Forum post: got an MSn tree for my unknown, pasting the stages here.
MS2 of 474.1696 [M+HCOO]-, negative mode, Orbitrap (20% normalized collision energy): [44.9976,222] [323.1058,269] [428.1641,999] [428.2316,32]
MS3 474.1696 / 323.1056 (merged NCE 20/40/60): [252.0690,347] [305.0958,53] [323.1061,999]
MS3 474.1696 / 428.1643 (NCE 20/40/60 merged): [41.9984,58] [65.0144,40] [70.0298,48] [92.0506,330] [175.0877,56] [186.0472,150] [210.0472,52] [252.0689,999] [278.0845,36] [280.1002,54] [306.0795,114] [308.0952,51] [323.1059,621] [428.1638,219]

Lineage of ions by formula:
C24H21FN7O3-, minus CH2O2 gives C23H19FN7O-
FORMULA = C23H20FN7O
SMILES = c1(CCNC(=O)CCc2nnc3c4cc(-c5ccc(F)cc5)nn4ccn23)cccnc1
NAME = 3-[9-(4-FLUOROPHENYL)PYRAZOLO[1,5-A][1,2,4]TRIAZOLO[3,4-C]PYRAZIN-3-YL]-N-[2-(3-PYRIDINYL)ETHYL]PROPANAMIDE
